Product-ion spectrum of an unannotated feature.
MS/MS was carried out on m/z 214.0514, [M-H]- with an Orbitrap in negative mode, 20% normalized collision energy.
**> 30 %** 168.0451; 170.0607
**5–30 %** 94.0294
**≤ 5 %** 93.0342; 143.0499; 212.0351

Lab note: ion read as [M-H]-, so M = 214.0514 + 1.0073 = 215.0587 Da.
5 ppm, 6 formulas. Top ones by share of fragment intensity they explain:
C12H9NO3 +2.0 ppm, 100%
C10H11F2NS +3.0 ppm, 2%
C9H10FNO4 -3.3 ppm, 9%
m/z 170.0607 fits C12H9NO3 (as C11H8NO-) and rules out C9H10FNO4.
Going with C12H9NO3 here - most fragments fit it, +2.0 ppm off, RDBE 9.
Peak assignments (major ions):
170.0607 C11H8NO-, loss of carbon dioxide (CO2)
168.0451 C11H6NO-, loss of formic acid (or H2O + CO) (CH2O2)
94.0294 C5H4NO-, loss of C7H4O2
93.0342 C6H5O-, loss of C6H3NO2
Fragment-to-structure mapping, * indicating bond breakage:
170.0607 *c1ccncc1Oc1ccccc1
168.0451 *c1ccncc1Oc1ccccc1
94.0294 *Oc1cnccc1*
93.0342 *Oc1ccccc1
What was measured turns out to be O=C(O)c1ccncc1Oc1ccccc1, i.e. C12H9NO3.
